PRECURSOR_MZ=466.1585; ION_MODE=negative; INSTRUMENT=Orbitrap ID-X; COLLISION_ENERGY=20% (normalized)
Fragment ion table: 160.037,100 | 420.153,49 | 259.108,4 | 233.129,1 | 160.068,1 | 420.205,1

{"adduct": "[M+HCOO]-", "neutral_mass": "421.1613", "formula": "C21H22F3N3O3", "fragments": "420.153 C21H21F3N3O3-, 259.108 C14H15N2O3-", "smiles": "CCOc1ccc(N2CC(CNC(=O)Nc3ccc(C(F)(F)F)cc3)CC2=O)cc1"}
